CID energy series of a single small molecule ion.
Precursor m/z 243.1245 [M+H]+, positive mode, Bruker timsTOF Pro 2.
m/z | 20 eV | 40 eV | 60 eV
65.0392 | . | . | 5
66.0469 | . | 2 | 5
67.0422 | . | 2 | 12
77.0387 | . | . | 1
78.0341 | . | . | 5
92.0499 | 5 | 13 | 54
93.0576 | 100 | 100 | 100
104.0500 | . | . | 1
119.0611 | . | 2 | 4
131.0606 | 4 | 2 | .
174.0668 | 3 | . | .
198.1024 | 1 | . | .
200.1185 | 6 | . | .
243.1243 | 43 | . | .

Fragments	93.0576 C6H7N+; 92.0499 C6H6N+
Formula	C13H14N4O
Smiles	CCCc1nc(C#N)c(NCc2cccnc2)o1
Name	2-propyl-5-{[(pyridin-3-yl)methyl]amino}-1,3-oxazole-4-carbonitrile
